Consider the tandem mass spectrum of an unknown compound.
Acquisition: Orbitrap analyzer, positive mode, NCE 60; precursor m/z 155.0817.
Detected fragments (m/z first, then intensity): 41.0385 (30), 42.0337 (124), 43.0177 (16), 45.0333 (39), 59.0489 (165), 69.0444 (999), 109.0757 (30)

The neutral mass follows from [M+H]+ as 155.0817 - 1.0073 = 154.0744 Da.
The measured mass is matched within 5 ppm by C7H10N2O2 alone (+1.3 ppm, RDBE 4).
Observed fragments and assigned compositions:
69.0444 C3H5N2+, loss of C4H6O2
59.0489 C3H7O+, loss of C4H4N2O
45.0333 C2H5O+, loss of C5H6N2O
41.0385 C3H5+, loss of C4H6N2O2
Candidate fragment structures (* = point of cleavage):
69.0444 *n1cccn1
It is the C7H10N2O2 compound drawn as CC(C)(C(=O)O)n1cccn1.
